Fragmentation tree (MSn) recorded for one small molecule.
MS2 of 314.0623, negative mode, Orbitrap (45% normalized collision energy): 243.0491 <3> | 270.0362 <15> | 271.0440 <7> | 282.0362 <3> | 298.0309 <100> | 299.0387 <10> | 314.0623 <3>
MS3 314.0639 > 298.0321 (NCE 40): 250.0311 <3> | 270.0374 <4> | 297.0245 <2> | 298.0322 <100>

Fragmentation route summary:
C17H10F2NO3- -(CH4)-> C16H6F2NO3-
Q: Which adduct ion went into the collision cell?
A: [M-H]-
Q: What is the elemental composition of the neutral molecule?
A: C17H11F2NO3
Q: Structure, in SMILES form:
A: COc1ccc(C(=O)c2c[nH]c3cc(F)c(F)cc3c2=O)cc1
